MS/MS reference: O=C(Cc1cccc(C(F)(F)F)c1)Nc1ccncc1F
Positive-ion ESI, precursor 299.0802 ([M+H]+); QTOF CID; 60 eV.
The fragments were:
113.0513 (100, C5H6FN2+), 159.0420 (13, C8H6F3+), 96.0248 (12, C5H3FN+), 109.0452 (11, C7H6F+), 86.0406 (4), 93.0451 (4, C5H5N2+), 119.0297 (2, C8H4F+), 72.0250 (2)
